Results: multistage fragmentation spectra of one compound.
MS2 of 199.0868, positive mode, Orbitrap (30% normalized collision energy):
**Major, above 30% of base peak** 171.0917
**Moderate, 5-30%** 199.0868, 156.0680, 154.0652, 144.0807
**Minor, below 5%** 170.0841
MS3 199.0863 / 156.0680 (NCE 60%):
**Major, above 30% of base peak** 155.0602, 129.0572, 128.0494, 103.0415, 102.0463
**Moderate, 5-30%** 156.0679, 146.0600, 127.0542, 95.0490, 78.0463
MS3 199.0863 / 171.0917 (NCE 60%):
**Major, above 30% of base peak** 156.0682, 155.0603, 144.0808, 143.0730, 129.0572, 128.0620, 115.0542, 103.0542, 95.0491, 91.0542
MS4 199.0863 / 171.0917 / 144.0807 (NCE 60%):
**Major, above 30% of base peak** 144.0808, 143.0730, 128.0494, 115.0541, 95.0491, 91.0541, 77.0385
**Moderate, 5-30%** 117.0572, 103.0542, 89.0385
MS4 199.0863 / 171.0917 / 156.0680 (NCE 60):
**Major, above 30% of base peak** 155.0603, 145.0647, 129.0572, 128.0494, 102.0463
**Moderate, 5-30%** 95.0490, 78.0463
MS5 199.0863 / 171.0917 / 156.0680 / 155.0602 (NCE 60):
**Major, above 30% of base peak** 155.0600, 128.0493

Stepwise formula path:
C12H11N2O+, minus C2H3O gives C10H8N2+
C12H11N2O+, minus CO gives C11H11N2+, minus CHN gives C10H10N+
C12H11N2O+, minus CO gives C11H11N2+, minus CH3 gives C10H8N2+, minus H gives C10H7N2+
1. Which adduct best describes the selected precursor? [M+H-H2O]+
2. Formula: C12H12N2O2
3. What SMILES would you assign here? n1c(C2CC2C(=O)O)c2ccccc2n1C
